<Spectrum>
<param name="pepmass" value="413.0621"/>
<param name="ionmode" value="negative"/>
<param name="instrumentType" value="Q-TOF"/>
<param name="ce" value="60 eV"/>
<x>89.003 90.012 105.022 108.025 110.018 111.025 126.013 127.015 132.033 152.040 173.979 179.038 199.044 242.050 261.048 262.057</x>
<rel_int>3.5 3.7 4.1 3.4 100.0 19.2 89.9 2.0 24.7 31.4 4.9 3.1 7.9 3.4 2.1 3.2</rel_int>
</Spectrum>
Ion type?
[M-H]-
Elemental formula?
C17H16F2N2O6S
Enter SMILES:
NC(=O)c1ccc(NS(=O)(=O)c2ccc(OCCCC(=O)O)c(F)c2)c(F)c1
